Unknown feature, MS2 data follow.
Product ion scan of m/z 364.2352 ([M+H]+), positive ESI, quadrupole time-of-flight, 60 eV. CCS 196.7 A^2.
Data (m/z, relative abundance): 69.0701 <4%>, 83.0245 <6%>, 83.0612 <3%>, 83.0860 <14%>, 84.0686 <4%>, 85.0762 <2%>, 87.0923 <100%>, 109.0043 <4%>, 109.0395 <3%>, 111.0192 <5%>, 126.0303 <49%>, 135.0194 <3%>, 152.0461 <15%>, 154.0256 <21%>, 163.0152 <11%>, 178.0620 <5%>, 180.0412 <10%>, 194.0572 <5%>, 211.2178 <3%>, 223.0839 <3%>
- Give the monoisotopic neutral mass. 363.2270
- Precursor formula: C18H30N5O3+
- What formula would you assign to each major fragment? 154.0256 C5H4N3O3+; 152.0461 C6H6N3O2+; 126.0303 C4H4N3O2+; 87.0923 C4H11N2+; 83.0860 C6H11+
- Formula: C18H29N5O3
- Groups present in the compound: amide, tertiary amine, aniline nitrogen, piperazine, pyrimidine
- Compound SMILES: CC(C)C1CCC(N2CCN(C(=O)c3[nH]c(=O)[nH]c(=O)c3N)CC2)CC1
